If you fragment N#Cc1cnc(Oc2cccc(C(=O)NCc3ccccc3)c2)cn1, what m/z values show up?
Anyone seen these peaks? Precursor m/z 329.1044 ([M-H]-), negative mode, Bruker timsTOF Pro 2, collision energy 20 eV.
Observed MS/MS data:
194.036 (8, C11H4N3O-), 222.031 (21, C12H4N3O2-), 238.049 (11, C12H6N4O2-), 275.083 (8), 302.093 (22, C18H12N3O2-), 329.104 (100, C19H13N4O2-)
